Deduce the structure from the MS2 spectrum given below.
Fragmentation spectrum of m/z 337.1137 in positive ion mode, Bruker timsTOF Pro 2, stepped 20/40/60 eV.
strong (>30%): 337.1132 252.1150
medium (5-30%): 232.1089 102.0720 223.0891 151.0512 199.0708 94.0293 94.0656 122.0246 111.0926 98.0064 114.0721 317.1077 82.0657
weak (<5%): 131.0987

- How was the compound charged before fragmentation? [M+H]+
- Best-fit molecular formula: C15H17FN4O2S
- What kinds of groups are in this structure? amide; phenol; tertiary amine; pyridine; pyrrolidine; thiazole
- Suggested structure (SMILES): O=C(NCC1CC(F)CN1Cc1nccs1)c1ncccc1O
- Any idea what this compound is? N-{[(2S,4S)-4-fluoro-1-[(1,3-thiazol-2-yl)methyl]pyrrolidin-2-yl]methyl}-3-hydroxypyridine-2-carboxamide
